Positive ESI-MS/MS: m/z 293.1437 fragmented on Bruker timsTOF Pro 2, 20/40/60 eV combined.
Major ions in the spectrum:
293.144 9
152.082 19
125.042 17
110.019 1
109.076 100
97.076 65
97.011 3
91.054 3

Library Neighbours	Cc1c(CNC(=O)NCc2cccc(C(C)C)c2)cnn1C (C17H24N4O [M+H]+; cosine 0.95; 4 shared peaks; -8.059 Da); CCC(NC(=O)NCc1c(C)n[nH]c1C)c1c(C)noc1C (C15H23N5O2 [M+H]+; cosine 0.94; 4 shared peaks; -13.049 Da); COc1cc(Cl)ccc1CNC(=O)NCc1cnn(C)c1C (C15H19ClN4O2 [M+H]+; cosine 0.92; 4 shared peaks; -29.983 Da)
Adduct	[M+H]+
Neutral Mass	292.1358
Candidate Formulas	C11H21FN4O2S (-1.7 ppm), C14H20N4OS (+2.2 ppm), C9H20F4N4S (+6.7 ppm), C11H24N4OS2 (-9.3 ppm); 24 CHNOPSFCl formulas within 10 ppm
Formula	C14H20N4OS
Groups	urea; thiophene; pyrazole
Smiles	Cc1cc(CNC(=O)NCc2cnn(C)c2C)c(C)s1
Name	1-[(1,5-dimethyl-1H-pyrazol-4-yl)methyl]-3-[(2,5-dimethylthiophen-3-yl)methyl]urea
